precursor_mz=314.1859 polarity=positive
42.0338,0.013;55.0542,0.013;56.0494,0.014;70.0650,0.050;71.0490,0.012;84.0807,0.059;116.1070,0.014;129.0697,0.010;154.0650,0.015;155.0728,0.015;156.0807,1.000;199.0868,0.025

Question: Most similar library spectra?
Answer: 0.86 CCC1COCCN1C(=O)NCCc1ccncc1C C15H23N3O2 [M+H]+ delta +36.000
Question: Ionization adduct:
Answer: [M+H]+
Question: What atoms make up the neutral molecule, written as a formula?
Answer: C18H23N3O2
Question: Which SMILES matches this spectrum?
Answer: COC1CCN(C(=O)NCCc2cccc3cccnc23)CC1
Question: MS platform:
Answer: Orbitrap ID-X
Question: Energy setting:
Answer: NCE 60%
